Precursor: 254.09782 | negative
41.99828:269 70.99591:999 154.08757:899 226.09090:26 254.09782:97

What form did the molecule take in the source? [M-H]-. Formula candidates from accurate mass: C8H18FN3O3S (-0.8 ppm), C11H14F5N (+1.8 ppm), C9H11F2N7 (+2.7 ppm), C9H22NO3PS (-2.8 ppm), C11H17N3O2S (+3.7 ppm); 10 CHNOPSFCl formulas within 5 ppm. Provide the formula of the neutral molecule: C11H17N3O2S. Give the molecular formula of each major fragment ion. 154.08757 C8H12NO2-, 41.99828 CNO-. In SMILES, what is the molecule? Cc1nnsc1C(=O)NCC1(O)CCCCC1. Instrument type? Orbitrap ID-X. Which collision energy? NCE 20.
